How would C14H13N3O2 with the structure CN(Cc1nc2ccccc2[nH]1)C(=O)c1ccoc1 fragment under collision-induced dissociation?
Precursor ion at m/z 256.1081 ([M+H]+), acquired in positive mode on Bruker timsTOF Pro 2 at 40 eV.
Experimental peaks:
77.0389:37[C6H5+] 95.0130:411[C5H3O2+] 104.0498:143 131.0608:999[C8H7N2+]
